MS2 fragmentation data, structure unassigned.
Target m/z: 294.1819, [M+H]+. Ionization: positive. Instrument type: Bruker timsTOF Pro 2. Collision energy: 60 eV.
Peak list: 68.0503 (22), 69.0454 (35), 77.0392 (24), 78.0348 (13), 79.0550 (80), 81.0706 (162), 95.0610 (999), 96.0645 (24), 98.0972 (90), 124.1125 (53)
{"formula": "C15H23N3O3", "smiles": "CCOC(=O)C1(NC(=O)C(C)n2cccn2)CCCCC1", "name": "ethyl 1-[2-(1H-pyrazol-1-yl)propanamido]cyclohexane-1-carboxylate"}
